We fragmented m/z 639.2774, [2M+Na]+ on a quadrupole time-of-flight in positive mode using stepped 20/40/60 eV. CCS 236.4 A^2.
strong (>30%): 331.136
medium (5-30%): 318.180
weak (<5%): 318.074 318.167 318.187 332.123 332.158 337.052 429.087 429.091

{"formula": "C15H18F2N4O", "precursor_ion": "C30H36F4N8NaO2+", "groups": "urea, benzene ring, pyrazole", "smiles": "CC(c1ccccc1)N(C)C(=O)Nc1cnn(CC(F)F)c1"}
